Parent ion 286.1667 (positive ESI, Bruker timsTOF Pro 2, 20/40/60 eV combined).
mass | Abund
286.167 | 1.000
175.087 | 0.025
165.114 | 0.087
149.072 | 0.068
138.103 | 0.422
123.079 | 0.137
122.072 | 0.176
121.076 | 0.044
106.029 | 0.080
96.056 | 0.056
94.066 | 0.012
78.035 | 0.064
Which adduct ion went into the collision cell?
[M+H]+
So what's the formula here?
C15H19N5O
Structure, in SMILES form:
CC(C)c1nnc2n1CCN(C(=O)c1ccncc1)C2C
